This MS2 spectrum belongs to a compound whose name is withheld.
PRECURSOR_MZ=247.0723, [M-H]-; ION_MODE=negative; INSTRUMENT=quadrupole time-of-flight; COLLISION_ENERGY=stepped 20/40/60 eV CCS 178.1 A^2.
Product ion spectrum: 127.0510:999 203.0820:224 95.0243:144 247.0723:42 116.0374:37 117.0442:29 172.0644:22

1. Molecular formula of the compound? C12H12N2O4
2. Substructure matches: carboxylic acid, methoxy, benzene ring
3. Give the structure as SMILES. COCCc1nc(-c2ccc(C(=O)O)cc2)no1
